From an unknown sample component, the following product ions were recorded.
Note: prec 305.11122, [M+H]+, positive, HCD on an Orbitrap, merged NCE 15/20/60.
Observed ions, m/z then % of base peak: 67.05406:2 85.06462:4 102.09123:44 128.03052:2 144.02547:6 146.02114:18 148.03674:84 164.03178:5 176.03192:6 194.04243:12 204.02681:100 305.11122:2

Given [M+H]+, one obtains M = 305.11122 - 1.0073 = 304.1039 Da.
Elemental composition C13H15F3N2O3 (+1.5 ppm, RDBE 6), picked from 24 formulas within 5 ppm.
Can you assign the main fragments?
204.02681 C8H5F3NO2+, loss of C5H11NO
176.03192 C7H5F3NO+, loss of C6H11NO2
164.03178 C6H5F3NO+, loss of C7H11NO2
148.03674 C6H5F3N+, loss of C7H11NO3
146.02114 C6H3F3N+, loss of C7H13NO3
144.02547 C6H4F2NO+, loss of C7H12FNO2
102.09123 C5H12NO+, loss of C8H4F3NO2
85.06462 C5H9O+, loss of C8H7F3N2O2
The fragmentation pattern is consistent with FC(F)(F)c1cccn(CC(=O)NCC2CCCO2)c1=O, formula C13H15F3N2O3.
Heads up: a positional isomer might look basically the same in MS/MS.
